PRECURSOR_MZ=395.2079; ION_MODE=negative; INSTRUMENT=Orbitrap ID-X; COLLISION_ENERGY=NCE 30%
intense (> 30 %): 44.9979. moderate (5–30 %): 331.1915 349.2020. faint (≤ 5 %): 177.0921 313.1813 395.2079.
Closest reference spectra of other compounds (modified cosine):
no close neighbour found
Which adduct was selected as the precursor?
[M+HCOO]-
State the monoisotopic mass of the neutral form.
350.2093
Based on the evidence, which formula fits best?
C20H30O5
Deduce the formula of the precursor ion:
C21H31O7-
How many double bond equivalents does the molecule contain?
6
Classification:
Diterpenoids
Compound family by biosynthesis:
Terpenoids; Diterpenoids; Kaurane and Phyllocladane diterpenoids
Identify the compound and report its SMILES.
C1(C)(C)CCC(O)C2(CO)C1CC(O)C13C(=O)C(=C)C(CCC21)C3O
Name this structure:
kamebakaurin
